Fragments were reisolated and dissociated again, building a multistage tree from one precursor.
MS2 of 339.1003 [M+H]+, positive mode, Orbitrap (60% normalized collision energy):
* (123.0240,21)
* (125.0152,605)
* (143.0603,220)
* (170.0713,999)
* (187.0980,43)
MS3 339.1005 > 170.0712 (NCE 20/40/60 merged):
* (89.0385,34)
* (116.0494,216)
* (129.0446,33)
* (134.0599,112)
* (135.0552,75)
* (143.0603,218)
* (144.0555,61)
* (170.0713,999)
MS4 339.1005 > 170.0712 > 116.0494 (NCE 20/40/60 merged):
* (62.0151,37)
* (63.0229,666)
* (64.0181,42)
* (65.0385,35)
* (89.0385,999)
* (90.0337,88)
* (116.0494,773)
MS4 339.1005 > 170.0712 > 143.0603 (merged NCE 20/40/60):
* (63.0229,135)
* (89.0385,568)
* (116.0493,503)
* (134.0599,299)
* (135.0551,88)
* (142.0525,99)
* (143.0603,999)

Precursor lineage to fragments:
C18H16ClN4O+ -(C8H8ClNO)-> C10H8N3+ -(C2H2N2)-> C8H6N+
C18H16ClN4O+ -(C8H8ClNO)-> C10H8N3+ -(CHN)-> C9H7N2+
{"formula": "C18H15ClN4O", "smiles": "O=C(Cc1ccc(Cl)cc1)NCc1nccnc1-c1cccnc1"}
